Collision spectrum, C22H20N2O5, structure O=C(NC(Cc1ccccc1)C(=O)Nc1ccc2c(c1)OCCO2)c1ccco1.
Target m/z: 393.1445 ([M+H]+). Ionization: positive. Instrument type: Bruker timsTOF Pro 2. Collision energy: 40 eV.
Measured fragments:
95.013 100 C5H3O2+
129.070 2
143.084 3
171.080 10
172.033 2
214.087 37 C13H12NO2+
215.097 3 C13H13NO2+
Collision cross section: 254.2
